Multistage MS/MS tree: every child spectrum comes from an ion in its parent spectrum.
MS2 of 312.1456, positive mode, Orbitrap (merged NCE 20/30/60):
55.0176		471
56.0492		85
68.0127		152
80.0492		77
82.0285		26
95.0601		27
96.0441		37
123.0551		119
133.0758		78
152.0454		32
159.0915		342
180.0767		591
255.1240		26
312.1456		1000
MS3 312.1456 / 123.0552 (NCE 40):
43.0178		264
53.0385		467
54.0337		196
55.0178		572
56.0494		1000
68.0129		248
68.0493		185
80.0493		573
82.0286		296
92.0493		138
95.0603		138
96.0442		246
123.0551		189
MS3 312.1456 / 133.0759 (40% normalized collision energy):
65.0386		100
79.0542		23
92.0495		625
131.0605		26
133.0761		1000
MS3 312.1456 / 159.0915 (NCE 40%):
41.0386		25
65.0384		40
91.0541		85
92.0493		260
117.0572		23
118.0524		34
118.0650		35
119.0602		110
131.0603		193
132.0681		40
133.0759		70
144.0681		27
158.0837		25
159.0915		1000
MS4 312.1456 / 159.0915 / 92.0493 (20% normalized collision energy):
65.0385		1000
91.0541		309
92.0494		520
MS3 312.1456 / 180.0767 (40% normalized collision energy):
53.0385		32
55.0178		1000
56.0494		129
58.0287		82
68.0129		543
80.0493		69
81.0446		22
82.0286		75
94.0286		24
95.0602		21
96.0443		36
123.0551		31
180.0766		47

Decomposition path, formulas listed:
C16H18N5O2+, minus C8H9N3O2 gives C8H9N2+
C16H18N5O2+, minus C6H7N3O2 gives C10H11N2+
C16H18N5O2+, minus C8H8N2 gives C8H10N3O2+
Q: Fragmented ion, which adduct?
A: [M+H]+
Q: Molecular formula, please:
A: C16H17N5O2
Q: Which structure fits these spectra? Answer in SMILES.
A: Cc1nc2ccccc2n1C1CN(c2cc(=O)n(C)c(=O)[nH]2)C1
